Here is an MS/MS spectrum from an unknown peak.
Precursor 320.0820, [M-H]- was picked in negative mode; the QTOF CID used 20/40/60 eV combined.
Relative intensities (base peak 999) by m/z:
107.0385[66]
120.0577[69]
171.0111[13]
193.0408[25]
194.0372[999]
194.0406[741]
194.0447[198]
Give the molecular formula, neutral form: C13H15N5O3S. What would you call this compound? 1-(2-{[4-methyl-5-(2-methylfuran-3-yl)-4H-1,2,4-triazol-3-yl]sulfanyl}acetyl)imidazolidin-2-one. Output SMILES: C1CN(C(=O)CSc2nnc(-c3ccoc3C)n2C)C(=O)N1.
